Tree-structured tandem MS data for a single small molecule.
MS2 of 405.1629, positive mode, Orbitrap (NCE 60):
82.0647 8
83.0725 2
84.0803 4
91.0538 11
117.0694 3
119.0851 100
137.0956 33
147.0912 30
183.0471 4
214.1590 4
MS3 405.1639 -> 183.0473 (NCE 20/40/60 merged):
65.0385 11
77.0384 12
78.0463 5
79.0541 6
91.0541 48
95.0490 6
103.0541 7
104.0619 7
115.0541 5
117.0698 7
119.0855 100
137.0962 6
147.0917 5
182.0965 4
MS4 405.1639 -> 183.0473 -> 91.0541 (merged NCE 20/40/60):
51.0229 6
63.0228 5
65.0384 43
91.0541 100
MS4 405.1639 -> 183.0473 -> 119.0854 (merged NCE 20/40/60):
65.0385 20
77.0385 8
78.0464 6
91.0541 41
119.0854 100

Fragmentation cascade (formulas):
C21H26FN2O3S+ -(C12H15FN2O)-> C9H11O2S+ -(O2S)-> C9H11+
So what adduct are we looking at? [M+H]+. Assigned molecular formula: C21H25FN2O3S. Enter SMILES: Cc1cc(C)c(S(=O)(=O)N2CCCC(C(=O)Nc3ccccc3F)C2)c(C)c1.
